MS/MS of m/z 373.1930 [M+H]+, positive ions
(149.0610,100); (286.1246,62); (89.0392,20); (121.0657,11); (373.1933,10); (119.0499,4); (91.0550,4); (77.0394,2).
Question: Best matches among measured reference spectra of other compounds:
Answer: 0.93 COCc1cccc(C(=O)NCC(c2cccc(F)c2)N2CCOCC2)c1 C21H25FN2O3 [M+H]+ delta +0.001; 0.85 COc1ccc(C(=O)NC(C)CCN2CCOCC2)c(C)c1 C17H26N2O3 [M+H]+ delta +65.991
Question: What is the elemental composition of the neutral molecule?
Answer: C21H25FN2O3
Question: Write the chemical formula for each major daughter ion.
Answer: 286.1246 C17H17FNO2+
Question: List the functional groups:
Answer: amide, methoxy, tertiary amine, benzene ring, morpholine, aryl fluoride
Question: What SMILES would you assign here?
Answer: COCc1cccc(C(=O)NCC(c2ccc(F)cc2)N2CCOCC2)c1
Question: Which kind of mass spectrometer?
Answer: Bruker timsTOF Pro 2
Question: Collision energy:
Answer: 20/40/60 eV combined
Question: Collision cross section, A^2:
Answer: 193.3
